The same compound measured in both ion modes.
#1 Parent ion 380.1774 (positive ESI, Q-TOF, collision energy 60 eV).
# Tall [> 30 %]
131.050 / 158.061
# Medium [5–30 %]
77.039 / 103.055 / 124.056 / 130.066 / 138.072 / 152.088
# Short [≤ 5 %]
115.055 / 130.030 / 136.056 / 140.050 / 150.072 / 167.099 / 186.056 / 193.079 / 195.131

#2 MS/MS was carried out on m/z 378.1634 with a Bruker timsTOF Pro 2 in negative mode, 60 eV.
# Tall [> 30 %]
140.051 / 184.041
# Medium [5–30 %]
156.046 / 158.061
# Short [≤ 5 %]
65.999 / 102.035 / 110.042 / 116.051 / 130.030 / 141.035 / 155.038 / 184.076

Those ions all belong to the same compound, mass 379.1701 from 380.1774 as [M+H]+, 379.1707 from 378.1634 as [M-H]-.
formula: C22H22FN3O2
fragments: from the [M+H]+ precursor, 152.088 C9H11FN+; 138.072 C8H9FN+; 124.056 C7H7FN+; 103.055 C8H7+
name: 3-{2-[4-(2-fluorophenyl)-1,4-diazepan-1-yl]-2-oxoethyl}-1,2-dihydroisoquinolin-1-one
smiles: O=C(Cc1cc2ccccc2c(=O)[nH]1)N1CCCN(c2ccccc2F)CC1
